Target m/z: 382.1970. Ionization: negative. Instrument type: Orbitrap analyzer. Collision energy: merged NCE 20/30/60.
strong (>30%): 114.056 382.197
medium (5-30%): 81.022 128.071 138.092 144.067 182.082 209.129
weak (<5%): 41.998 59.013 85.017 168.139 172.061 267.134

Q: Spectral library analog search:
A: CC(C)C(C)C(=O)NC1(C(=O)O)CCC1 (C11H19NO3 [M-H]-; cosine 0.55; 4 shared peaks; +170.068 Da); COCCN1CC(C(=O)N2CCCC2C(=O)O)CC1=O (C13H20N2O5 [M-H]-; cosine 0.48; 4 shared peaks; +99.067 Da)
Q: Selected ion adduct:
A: [M-H]-
Q: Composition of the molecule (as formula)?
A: C18H29N3O6
Q: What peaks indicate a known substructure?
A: 59.013 = acetate or sugar cross-ring ion; 41.998 = cyanate
Q: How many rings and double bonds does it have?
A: 6
Q: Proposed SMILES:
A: CCCNC(=O)C1OC1C(=O)NC(C(=O)N1CCCC1C(=O)O)C(C)CC
